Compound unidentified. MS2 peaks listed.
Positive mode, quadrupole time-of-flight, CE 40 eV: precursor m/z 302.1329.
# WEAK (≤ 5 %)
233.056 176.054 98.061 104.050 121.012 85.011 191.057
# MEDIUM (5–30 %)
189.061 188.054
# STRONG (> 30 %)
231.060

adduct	[M+H]+
neutral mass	301.1249
fragments	231.060 C12H11N2OS+; 189.061 C11H11NS+; 188.054 C11H10NS+; 176.054 C10H10NS+
neutral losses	C4H9N (pyrrolidine) to 231.060
formula	C16H19N3OS
rdbe	9
groups	urea; benzene ring; pyrrolidine; thiazole
smiles	Cc1nc(-c2ccccc2)sc1CNC(=O)N1CCCC1
